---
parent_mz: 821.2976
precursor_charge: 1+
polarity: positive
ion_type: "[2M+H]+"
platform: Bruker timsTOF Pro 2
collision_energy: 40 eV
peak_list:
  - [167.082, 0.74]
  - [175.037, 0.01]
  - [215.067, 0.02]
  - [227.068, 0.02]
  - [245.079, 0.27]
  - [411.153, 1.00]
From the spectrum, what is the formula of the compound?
C20H21F3N2O4
Which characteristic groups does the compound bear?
amide; benzene ring; pyridine; trifluoromethyl
Suggested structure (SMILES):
O=C(CCc1ccc(=O)[nH]c1)NC1(c2cccc(OC(F)(F)F)c2)CCOCC1
